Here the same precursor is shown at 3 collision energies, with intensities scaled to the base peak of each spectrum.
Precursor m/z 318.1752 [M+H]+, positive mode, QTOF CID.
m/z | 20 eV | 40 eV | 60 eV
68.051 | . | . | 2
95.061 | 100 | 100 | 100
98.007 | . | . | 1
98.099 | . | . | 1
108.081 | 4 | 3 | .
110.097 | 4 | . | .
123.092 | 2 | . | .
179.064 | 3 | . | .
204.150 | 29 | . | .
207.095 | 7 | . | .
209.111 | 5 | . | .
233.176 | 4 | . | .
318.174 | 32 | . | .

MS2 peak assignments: 204.150 C12H18N3+; 95.061 C5H7N2+. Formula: C16H23N5S. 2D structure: Cn1cc(CN(Cc2nccs2)C2CC23CCNCC3)cn1. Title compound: N-[(1-methyl-1H-pyrazol-4-yl)methyl]-N-[(1,3-thiazol-2-yl)methyl]-6-azaspiro[2.5]octan-1-amine.
